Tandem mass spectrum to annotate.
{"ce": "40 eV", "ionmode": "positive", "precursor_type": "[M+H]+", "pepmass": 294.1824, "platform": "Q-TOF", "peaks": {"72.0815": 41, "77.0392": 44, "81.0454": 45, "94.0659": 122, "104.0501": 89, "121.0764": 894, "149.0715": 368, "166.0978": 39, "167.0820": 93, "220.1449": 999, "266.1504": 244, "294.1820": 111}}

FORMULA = C15H23N3O3
SMILES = C(NC(=O)C1CCn2cncc2C1)(C(=O)OCC)C(C)C
